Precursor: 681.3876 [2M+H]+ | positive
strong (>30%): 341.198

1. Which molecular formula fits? C19H24N4O2
2. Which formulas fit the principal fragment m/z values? 341.198 C19H25N4O2+
3. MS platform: Bruker timsTOF Pro 2
4. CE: 20 eV
5. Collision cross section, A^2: 277.2
